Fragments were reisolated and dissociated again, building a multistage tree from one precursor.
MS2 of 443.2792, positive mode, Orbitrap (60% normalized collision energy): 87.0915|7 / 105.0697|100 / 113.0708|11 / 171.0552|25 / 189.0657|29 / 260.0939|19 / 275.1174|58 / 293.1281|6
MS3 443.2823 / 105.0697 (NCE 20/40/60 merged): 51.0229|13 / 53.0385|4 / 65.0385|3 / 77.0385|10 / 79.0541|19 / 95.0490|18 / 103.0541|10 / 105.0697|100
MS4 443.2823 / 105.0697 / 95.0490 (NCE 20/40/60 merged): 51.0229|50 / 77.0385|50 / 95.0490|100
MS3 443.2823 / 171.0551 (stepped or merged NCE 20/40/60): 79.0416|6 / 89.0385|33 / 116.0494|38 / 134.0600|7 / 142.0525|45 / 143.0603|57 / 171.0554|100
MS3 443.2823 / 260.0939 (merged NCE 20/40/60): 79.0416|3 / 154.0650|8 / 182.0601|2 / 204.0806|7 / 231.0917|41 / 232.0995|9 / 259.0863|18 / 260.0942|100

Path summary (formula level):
C28H35N4O+, minus C20H26N4O gives C8H9+
C28H35N4O+, minus C18H28N2 gives C10H7N2O+
C28H35N4O+, minus C11H23N2 gives C17H12N2O+
Adduct: [M+H]+
Formula: C28H34N4O
Name: 1-CYCLOHEXYL-4-{1-[(4-METHYLPHENYL)METHYL]-4-(PYRIDIN-4-YL)-1H-PYRROLE-2-CARBONYL}PIPERAZINE
Smiles: Cc1ccc(Cn2cc(-c3ccncc3)cc2C(=O)N2CCN(C3CCCCC3)CC2)cc1
